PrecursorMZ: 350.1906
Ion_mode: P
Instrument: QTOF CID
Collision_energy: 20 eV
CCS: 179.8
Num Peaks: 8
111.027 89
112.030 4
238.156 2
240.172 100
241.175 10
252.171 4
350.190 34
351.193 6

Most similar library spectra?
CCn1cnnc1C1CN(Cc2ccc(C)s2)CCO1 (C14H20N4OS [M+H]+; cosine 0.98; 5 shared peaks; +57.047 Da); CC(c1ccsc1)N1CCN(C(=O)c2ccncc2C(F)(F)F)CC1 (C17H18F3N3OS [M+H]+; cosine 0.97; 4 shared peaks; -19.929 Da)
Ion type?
[M+H]+
Exact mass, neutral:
349.1824
Neutral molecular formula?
C18H27N3O2S
What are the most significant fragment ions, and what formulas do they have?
252.171 C13H22N3O2+; 240.172 C12H22N3O2+; 111.027 C6H7S+
Rings/DBs:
7
Identity:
N-methyl-N-({1-[(5-methylthiophen-2-yl)methyl]pyrrolidin-3-yl}methyl)-6-oxopiperidine-2-carboxamide
Write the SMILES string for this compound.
Cc1ccc(CN2CCC(CN(C)C(=O)C3CCCC(=O)N3)C2)s1
